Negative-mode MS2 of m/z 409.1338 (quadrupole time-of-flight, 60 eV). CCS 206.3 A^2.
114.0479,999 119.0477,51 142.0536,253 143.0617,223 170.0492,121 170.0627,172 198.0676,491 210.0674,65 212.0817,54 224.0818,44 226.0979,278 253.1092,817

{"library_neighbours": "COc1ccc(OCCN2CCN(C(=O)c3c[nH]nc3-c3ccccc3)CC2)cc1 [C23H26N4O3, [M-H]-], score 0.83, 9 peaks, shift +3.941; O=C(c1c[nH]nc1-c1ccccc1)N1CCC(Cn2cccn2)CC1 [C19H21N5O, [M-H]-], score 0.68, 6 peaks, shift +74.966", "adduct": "[M-H]-", "formula": "C21H22N4O3S", "precursor_ion": "C21H21N4O3S-", "fragments": "253.1092 C14H13N4O-; 226.0979 C13H12N3O-; 198.0676 C11H8N3O-; 170.0492 C10H6N2O-; 143.0617 C9H7N2-", "smiles": "O=C(c1c[nH]nc1-c1ccccc1)N1CCN(S(=O)(=O)Cc2ccccc2)CC1"}
